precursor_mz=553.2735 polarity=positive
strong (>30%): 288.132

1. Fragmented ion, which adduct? [2M+Na]+
2. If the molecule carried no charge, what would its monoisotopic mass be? 265.1426
3. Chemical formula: C13H19N3O3
4. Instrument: Bruker timsTOF Pro 2
5. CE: 20 eV
6. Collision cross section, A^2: 247.7
